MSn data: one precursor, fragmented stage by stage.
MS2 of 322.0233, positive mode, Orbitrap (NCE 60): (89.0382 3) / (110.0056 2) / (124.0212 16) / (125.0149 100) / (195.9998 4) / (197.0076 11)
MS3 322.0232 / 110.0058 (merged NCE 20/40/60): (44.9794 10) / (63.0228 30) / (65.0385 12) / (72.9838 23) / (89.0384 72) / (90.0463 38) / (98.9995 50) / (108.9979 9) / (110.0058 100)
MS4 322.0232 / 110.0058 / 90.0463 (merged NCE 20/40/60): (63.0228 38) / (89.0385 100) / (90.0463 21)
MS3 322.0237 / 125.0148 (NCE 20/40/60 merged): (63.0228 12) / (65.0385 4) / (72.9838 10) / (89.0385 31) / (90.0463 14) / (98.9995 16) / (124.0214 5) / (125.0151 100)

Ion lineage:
C14H13ClN3S2+, minus C7H7N3S2 gives C7H6Cl+
Question: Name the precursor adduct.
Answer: [M+H]+
Question: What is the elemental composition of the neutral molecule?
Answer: C14H12ClN3S2
Question: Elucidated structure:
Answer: Cn1c(SCc2ccccc2Cl)nnc1-c1cccs1
